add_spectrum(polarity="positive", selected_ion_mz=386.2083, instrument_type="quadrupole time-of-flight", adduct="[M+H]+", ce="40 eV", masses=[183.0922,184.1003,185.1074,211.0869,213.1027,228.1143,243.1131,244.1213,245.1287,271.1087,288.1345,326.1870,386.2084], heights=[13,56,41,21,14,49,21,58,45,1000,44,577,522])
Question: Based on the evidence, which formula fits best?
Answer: C21H27N3O4
Question: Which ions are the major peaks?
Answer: 326.1870 C19H24N3O2+, 271.1087 C15H15N2O3+, 244.1213 C14H16N2O2+
Question: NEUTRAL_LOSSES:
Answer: C2H4O2 (acetic acid) to 326.1870
Question: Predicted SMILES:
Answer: Cc1nn(-c2ccc(C(=O)NC(C)C3CCCO3)cc2)c(C)c1CCC(=O)O
